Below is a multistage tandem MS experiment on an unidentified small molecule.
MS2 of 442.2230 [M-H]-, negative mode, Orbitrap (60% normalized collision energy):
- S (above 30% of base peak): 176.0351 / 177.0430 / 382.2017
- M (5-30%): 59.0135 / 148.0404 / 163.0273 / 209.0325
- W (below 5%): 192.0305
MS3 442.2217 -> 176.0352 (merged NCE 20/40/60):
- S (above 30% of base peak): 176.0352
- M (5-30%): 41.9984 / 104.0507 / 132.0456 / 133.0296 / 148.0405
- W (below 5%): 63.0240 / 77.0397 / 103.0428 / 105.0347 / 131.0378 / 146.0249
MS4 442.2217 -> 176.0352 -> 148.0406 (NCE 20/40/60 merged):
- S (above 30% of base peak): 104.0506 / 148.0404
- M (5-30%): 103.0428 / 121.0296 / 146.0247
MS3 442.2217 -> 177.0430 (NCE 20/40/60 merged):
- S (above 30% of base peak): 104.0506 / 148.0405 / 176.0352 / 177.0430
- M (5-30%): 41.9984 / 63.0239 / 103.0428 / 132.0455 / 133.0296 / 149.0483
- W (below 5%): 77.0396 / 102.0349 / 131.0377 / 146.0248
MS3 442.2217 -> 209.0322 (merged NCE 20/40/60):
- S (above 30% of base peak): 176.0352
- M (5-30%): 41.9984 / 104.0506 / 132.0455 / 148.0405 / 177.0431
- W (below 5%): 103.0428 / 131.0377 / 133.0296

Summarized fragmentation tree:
C25H32NO6- -(C16H26O3)-> C9H6NO3- -(CO)-> C8H6NO2-
C25H32NO6- -(C16H25O3)-> C9H7NO3-
formula: C25H33NO6
smiles: CC(=O)OC1C(O)CC2(C)C(CCC(C)C23Cc2c(O)cc4c(c2O3)CNC4=O)C1(C)C
name: Chartarlactam K
